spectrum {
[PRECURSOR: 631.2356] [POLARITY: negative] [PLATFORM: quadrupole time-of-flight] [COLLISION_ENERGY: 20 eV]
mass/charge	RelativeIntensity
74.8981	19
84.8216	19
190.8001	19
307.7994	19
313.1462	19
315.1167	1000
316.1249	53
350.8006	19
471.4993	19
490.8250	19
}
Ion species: [2M-H]-. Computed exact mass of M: 316.1223. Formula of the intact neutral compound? C17H17FN2O3. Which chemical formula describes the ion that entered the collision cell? C34H33F2N4O6-.
